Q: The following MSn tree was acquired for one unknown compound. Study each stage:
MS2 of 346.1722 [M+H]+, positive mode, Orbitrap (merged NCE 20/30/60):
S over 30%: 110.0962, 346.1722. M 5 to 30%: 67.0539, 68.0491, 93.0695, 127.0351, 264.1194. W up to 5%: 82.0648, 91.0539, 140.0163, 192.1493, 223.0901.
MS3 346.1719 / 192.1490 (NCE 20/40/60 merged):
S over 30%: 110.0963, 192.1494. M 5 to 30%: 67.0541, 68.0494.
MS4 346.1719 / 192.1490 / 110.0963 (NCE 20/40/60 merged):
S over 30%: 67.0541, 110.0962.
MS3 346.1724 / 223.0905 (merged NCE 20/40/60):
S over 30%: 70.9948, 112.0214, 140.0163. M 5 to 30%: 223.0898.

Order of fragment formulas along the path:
C19H22F2N3O+, minus C8H4F2O gives C11H18N3+, minus C4H6N2 gives C7H12N+
1. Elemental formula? C19H21F2N3O
2. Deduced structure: Cc1cnn(C2CC3CCC(C2)N3C(=O)Cc2ccc(F)cc2F)c1
